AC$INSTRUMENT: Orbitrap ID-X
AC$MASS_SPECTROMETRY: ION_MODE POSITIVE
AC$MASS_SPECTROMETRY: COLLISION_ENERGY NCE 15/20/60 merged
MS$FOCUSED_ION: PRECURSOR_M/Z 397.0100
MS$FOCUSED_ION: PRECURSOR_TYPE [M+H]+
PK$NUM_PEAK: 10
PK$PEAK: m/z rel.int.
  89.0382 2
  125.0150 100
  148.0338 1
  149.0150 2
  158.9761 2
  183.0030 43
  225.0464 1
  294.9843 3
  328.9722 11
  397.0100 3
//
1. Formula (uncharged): C18H15Cl3N2S
2. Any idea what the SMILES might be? Clc1ccc(CSC(Cn2ccnc2)c2ccc(Cl)cc2Cl)cc1
